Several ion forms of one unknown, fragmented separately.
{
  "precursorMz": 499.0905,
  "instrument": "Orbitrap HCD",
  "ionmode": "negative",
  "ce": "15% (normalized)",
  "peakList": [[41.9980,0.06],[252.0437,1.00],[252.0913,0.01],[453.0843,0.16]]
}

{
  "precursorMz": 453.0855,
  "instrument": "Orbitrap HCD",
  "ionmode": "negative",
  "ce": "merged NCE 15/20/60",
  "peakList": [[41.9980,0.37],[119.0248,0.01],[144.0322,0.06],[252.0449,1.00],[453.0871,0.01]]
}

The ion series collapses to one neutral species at 454.0923 from 499.0905 as [M+HCOO]-, 454.0928 from 453.0855 as [M-H]-.
Question: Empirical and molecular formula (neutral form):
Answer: C19H17F3N4O4S
Question: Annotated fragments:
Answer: from the [M-H]- precursor, 252.0449 C10H10N3O3S-, 41.9980 CNO-
Question: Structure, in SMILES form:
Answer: CN(C)S(=O)(=O)c1ccc(-c2nnc(C(=O)NCc3ccc(C(F)(F)F)cc3)o2)cc1
Question: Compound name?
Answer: 5-[4-(DIMETHYLSULFAMOYL)PHENYL]-N-{[4-(TRIFLUOROMETHYL)PHENYL]METHYL}-1,3,4-OXADIAZOLE-2-CARBOXAMIDE
